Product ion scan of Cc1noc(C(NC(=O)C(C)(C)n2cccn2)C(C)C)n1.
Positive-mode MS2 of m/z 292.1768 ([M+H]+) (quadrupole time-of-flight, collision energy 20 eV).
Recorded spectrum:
peak_mz RA
69.0340 0.07
69.0452 0.09
109.0763 0.47
112.1122 0.10
139.0869 0.25
140.1073 0.47
168.1132 0.03
196.1446 0.61
206.1292 0.09
208.1446 0.28
224.1396 0.85
292.1771 1.00
CCS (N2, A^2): 167.7
